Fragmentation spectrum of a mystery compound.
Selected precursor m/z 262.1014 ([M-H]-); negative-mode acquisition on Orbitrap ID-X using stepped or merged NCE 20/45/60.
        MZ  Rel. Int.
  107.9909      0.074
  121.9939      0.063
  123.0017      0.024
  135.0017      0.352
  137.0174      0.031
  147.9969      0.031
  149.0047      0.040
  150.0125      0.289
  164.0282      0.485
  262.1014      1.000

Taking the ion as [M-H]-, the neutral mass is 262.1014 + 1.0073 = 263.1087 Da.
Accurate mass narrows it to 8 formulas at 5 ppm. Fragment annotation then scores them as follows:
C10H15F2N3O3 +2.0 ppm, 61%
C13H17N3OS -2.1 ppm, 100%
C7H16F3N3O4 -2.3 ppm, 83%
Fragment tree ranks C13H17N3OS first (-2.1 ppm, RDBE 7).
Formulas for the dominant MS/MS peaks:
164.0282 C7H6N3S-, loss of C6H10O
150.0125 C6H4N3S-, loss of C7H12O
149.0047 C6H3N3S-, loss of C7H13O
147.9969 C6H2N3S-, loss of C7H14O
137.0174 C6H5N2S-, loss of C7H11NO
135.0017 C6H3N2S-, loss of C7H13NO
ID: OC1(CNc2ncnc3sccc23)CCCCC1  FORMULA: C13H17N3OS
